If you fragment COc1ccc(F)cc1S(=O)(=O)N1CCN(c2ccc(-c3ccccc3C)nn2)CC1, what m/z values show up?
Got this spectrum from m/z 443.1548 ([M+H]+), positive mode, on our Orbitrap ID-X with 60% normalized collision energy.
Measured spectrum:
BEGIN PEAKS
68.0492 / 6
130.0649 / 7
144.0809 / 6
169.0761 / 14
171.0919 / 10
177.0773 / 6
184.0869 / 6
186.1028 / 100
198.1028 / 64
210.1031 / 12
212.1188 / 24
224.1188 / 38
225.1261 / 7
226.1343 / 11
253.1454 / 33
END PEAKS
